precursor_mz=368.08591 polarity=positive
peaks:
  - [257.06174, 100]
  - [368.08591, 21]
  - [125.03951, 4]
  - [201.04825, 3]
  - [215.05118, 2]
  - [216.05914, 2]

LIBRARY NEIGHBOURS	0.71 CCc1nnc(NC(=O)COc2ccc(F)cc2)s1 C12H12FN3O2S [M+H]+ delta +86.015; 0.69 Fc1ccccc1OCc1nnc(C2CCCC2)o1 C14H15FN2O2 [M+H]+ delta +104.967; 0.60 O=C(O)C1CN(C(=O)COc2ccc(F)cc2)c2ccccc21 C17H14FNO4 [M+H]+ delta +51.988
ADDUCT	[M+H]+
CANDIDATE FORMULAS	C8H23Cl2N7OS2 (+1.0 ppm), C19H14FN3O2S (-1.2 ppm), C13H22ClN3O3S2 (-1.3 ppm); 69 CHNOPSFCl formulas within 5 ppm
FORMULA	C19H14FN3O2S
FRAGMENTS	125.03951 C7H6FO+
GROUPS	benzene ring; thiazole; aryl fluoride
SMILES	Cc1nc(-c2cccc(-c3noc(COc4ccc(F)cc4)n3)c2)cs1
INSTRUMENT	Orbitrap ID-X
COLLISION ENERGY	NCE 30%
